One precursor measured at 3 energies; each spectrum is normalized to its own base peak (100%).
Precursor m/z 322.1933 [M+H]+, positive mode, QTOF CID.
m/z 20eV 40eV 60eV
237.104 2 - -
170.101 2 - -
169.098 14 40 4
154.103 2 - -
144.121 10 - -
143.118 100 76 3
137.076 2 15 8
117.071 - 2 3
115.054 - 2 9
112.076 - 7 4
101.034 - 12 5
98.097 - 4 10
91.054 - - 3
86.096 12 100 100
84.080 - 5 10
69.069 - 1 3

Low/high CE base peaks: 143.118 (C7H15N2O+) / 86.096 (C5H12N+).
Fragments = 169.098 C8H13N2O2+, 143.118 C7H15N2O+, 137.076 C9H10F+, 101.034 C3H5N2O2+, 86.096 C5H12N+, 84.080 C5H10N+
Formula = C17H24FN3O2
Smiles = Cc1cc(F)ccc1CCNC(=O)NCC(=O)N1CCCCC1
Name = 3-[2-(4-fluoro-2-methylphenyl)ethyl]-1-[2-oxo-2-(piperidin-1-yl)ethyl]urea
